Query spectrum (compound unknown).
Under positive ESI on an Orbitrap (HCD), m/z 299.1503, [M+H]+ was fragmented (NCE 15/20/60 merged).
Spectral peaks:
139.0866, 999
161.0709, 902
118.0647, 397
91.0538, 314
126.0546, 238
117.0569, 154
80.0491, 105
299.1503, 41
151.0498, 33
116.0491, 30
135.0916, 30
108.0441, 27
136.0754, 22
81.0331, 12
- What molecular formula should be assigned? C16H18N4O2
- Report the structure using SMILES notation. CN(Cc1cccc(=O)[nH]1)C(=O)Nc1cccc(C2CC2)n1
